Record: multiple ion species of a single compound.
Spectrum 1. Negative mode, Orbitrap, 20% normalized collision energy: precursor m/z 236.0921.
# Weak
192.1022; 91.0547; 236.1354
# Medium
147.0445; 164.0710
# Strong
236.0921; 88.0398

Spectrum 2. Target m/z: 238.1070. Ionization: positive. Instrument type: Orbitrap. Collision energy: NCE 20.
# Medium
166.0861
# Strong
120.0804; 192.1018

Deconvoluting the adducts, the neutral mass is 237.0994 from 236.0921 as [M-H]-; 237.0997 from 238.1070 as [M+H]+.
Neutral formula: C12H15NO4. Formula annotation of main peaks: from the [M-H]- precursor, 192.1022 C11H14NO2-, 164.0710 C9H10NO2-, 147.0445 C9H7O2-, 88.0398 C3H6NO2-. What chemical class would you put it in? Organic acids and derivatives > Carboxylic acids and derivatives. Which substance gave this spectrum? N-lactoyl-phenylalanine. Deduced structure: CC(O)C(=O)NC(Cc1ccccc1)C(=O)O. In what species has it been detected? Mus musculus, Homo sapiens, Equus ferus, Equus caballus.
